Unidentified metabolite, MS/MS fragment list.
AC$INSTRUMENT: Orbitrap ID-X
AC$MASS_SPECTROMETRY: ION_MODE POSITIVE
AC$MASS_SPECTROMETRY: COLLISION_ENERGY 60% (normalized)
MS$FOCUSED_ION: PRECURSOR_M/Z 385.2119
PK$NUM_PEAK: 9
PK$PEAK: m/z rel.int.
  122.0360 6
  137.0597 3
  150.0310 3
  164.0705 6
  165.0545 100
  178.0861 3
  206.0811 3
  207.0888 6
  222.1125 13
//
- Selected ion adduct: [M+H]+
- Based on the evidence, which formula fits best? C22H28N2O4
- Report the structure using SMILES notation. COc1cccc(C(=O)NCCCN2CCOC(c3ccccc3)C2)c1OC
